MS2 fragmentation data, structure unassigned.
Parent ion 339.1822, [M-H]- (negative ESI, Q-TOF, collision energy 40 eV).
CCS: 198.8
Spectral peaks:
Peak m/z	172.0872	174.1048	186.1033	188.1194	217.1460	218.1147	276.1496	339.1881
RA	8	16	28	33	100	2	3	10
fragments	217.1460 C12H17N4-; 188.1194 C11H14N3-; 186.1033 C11H12N3-; 174.1048 C10H12N3-; 172.0872 C10H10N3-
formula	C19H24N4O2
rdbe	10
groups	amide, pyrrolidine, furan
smiles	Cc1coc(C)c1C(=O)N1CC(c2nc(C3CC3)n[nH]2)C(C2CC2)C1
name	3-cyclopropyl-5-[(3R,4R)-4-cyclopropyl-1-(2,4-dimethylfuran-3-carbonyl)pyrrolidin-3-yl]-1H-1,2,4-triazole
